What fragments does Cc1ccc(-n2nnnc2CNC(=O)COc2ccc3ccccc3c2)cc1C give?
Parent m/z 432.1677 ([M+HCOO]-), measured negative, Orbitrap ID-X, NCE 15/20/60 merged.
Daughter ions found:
42.0094 <14>
44.9978 <13>
143.0499 <61> "C10H7O-"
145.0769 <87>
178.0865 <5>
199.0875 <6>
328.1558 <8>
343.1442 <30>
386.1613 <100> "C22H20N5O2-"
